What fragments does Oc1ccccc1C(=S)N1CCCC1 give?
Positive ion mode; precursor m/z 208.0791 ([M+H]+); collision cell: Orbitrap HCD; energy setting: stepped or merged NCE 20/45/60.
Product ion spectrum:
55.0541 12% [C4H7+],
65.0384 2% [C5H5+],
71.9900 28% [C2H2NS+],
72.0805 13% [C4H10N+],
109.0105 16% [C6H5S+],
114.0370 27% [C5H8NS+],
137.0054 58% [C7H5OS+],
208.0793 100% [C11H14NOS+]
